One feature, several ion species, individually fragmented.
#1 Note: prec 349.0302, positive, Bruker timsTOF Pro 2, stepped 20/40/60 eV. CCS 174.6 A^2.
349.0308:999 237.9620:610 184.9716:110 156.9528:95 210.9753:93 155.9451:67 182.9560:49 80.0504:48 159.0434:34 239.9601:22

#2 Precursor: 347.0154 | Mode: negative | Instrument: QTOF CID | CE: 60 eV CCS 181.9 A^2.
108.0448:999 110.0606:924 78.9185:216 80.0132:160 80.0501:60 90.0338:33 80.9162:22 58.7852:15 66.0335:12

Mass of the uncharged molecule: 348.0229 from 349.0302 as [M+H]+, 348.0227 from 347.0154 as [M-H]-.
Question: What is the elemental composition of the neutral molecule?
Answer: C14H13BrN4O2
Question: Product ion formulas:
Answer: from the [M-H]- precursor, 110.0606 C6H8NO-; 108.0448 C6H6NO-; 80.0501 C5H6N-; 80.0132 C4H2NO-; 78.9185 Br-
Question: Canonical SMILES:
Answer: N#CC1(C(=O)Nc2cnc3c(Br)cccn23)CCOCC1
